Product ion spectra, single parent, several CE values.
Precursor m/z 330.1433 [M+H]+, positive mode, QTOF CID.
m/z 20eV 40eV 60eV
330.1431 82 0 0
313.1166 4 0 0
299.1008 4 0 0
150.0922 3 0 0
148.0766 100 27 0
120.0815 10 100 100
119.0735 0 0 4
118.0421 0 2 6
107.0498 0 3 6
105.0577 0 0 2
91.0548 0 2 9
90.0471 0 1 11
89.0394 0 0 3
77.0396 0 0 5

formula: C15H18F3N3O2
smiles: CNC(=O)c1ccc(CN2CC(C(N)=O)C(C(F)(F)F)C2)cc1
name: (3S,4S)-1-{[4-(methylcarbamoyl)phenyl]methyl}-4-(trifluoromethyl)pyrrolidine-3-carboxamide
